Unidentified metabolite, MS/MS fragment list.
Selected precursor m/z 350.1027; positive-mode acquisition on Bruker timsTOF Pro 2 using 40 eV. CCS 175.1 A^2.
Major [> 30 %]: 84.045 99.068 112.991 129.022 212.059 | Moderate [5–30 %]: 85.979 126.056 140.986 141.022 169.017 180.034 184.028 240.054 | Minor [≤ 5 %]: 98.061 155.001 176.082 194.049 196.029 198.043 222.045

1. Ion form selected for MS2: [M+H]+
2. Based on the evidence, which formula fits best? C15H16ClN5O3
3. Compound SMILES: CC1OCCN(C(=O)c2ncncc2Cl)C1c1nc(C2CC2)no1
